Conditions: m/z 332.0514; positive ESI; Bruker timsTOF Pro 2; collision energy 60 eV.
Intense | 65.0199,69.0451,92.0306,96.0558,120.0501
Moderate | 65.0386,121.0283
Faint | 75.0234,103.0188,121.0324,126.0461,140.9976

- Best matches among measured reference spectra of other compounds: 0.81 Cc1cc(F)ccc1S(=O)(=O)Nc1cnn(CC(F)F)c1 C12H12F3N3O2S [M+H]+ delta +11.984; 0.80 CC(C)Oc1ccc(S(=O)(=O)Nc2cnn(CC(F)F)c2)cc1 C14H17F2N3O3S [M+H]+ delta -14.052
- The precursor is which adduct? [M+H]+
- Formula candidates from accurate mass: C12H11F2N3O4S (+0.9 ppm), C13H12F2NO5P (+6.1 ppm), C12H8F3N3O5 (+7.6 ppm), C11H13N3O7S (-10.0 ppm); 93 CHNOPSFCl formulas within 10 ppm
- MolecularFormula: C12H11F2N3O4S
- To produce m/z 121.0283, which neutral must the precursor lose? C5H7F2N3O2S
- Name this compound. 4-{[1-(2,2-difluoroethyl)-1H-pyrazol-4-yl]sulfamoyl}benzoic acid
- What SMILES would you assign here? O=C(O)c1ccc(S(=O)(=O)Nc2cnn(CC(F)F)c2)cc1
